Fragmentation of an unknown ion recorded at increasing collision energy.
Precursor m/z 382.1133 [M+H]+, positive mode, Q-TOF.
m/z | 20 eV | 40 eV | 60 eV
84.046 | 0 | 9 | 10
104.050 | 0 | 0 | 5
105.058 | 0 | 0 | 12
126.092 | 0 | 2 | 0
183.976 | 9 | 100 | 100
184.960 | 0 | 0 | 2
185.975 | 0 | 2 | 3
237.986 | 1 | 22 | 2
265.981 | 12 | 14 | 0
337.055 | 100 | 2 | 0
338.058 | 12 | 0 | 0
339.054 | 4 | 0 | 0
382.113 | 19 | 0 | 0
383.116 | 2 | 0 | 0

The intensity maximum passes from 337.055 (C15H18BrN2O2+) at low energy to 183.976 (C7H7BrN+) at high energy.
{"fragments": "337.055 C15H18BrN2O2+, 265.981 C11H9BrNO2+, 237.986 C10H9BrNO+, 183.976 C7H7BrN+, 105.058 C7H7N+, 84.046 C4H6NO+", "formula": "C17H24BrN3O2", "smiles": "CC(C)N1CC(C(=O)Nc2ccc(CN(C)C)c(Br)c2)CC1=O"}
